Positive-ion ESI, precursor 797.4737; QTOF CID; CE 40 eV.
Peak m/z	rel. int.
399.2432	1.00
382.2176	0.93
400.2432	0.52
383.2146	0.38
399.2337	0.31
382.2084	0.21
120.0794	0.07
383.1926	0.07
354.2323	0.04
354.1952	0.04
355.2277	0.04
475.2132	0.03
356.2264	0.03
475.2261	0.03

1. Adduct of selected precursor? [2M+H]+
2. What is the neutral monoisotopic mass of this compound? 398.2318
3. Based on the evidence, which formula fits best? C22H30N4O3
4. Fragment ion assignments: 120.0794 C8H10N+
5. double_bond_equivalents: 10
6. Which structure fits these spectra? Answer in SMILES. CC(N)(C(=O)N1CCC(Cc2nc(C3CCOCC3)no2)CC1)c1ccccc1
